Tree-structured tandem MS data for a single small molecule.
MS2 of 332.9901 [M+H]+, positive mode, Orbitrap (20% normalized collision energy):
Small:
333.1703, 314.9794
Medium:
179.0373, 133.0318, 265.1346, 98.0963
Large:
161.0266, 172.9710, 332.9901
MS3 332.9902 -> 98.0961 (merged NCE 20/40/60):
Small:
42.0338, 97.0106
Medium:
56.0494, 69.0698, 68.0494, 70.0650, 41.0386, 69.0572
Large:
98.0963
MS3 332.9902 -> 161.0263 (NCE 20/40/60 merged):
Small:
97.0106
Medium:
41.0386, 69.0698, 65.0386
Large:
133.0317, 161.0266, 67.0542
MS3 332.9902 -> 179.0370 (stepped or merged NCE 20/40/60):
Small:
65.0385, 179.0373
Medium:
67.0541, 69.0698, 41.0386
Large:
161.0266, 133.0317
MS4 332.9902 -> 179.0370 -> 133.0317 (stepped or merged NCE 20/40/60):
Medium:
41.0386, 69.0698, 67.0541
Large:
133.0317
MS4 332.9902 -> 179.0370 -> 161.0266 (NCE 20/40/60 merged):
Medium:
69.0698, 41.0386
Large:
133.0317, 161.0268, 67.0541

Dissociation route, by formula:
C11H14BrN2O3S+ -(C5H5BrN2)-> C6H9O3S+
Formula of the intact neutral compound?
C11H13BrN2O3S
SMILES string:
O=C(CC1CCS(=O)(=O)C1)Nc1ccc(Br)cn1
